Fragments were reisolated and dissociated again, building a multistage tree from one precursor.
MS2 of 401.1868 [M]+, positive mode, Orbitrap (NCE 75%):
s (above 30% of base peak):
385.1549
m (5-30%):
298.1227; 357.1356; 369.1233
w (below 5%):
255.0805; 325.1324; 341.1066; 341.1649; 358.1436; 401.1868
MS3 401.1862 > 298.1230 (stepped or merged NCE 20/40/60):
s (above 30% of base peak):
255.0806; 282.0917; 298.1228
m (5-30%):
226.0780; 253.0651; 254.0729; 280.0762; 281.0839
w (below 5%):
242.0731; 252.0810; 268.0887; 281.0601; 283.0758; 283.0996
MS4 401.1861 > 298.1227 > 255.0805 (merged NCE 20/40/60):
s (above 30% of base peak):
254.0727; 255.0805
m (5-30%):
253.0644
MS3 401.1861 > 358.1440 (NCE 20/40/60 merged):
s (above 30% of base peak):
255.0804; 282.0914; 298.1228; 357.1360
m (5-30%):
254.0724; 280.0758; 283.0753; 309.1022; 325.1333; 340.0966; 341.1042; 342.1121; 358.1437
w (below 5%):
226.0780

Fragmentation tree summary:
C25H25N2O3+ -(C4H9NO2)-> C21H16NO+ -(C2H5N)-> C19H11O+
C25H25N2O3+ -(C2H5N)-> C23H20NO3+
Q: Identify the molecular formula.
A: C25H25N2O3+
Q: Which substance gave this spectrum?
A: TMRM
Q: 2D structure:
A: COC(=O)c1ccccc1-c1c2ccc(=[N+](C)C)cc-2oc2cc(N(C)C)ccc12
